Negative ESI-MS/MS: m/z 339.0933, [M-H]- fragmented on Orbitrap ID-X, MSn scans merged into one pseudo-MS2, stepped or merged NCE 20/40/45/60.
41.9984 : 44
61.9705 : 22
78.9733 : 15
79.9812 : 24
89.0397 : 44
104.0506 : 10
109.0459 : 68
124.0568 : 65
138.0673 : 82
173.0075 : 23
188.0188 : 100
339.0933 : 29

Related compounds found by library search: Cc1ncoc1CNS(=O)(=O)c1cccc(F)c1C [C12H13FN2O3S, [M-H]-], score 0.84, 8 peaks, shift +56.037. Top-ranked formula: C14H17FN4O3S. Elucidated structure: [nH]1nc(C2CCCN(S(=O)(=O)c3cc(C)cc(F)c3)C2)[nH]c1=O.
